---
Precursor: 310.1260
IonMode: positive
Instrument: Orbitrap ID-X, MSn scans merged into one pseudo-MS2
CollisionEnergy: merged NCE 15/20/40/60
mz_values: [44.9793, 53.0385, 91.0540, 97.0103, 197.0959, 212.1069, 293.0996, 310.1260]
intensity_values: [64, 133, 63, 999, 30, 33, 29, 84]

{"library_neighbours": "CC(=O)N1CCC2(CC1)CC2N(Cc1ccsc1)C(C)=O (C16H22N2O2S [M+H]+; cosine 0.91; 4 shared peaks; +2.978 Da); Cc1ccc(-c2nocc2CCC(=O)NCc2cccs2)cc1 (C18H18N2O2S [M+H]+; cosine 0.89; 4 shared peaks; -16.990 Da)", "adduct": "[M+H]+", "formula": "C19H19NOS", "fragments": "212.1069 C14H14NO+; 97.0103 C5H5S+; 91.0540 C7H7+", "diagnostic_ions": "91.0540 = benzyl/tropylium", "smiles": "c1ccc(COc2cccc(CNCc3cccs3)c2)cc1", "name": "N-[3-(benzyloxy)benzyl]-N-(2-thienylmethyl)amine"}
